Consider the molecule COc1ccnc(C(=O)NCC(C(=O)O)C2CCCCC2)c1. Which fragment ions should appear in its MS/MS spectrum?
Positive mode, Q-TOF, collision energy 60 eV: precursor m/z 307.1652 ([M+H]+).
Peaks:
* 67.0547(11) = C5H7+
* 78.0342(4) = C5H4N+
* 79.0549(3) = C6H7+
* 81.0701(5) = C6H9+
* 93.0216(10) = C5H3NO+
* 108.0452(100) = C6H6NO+
* 136.0401(3) = C7H6NO2+
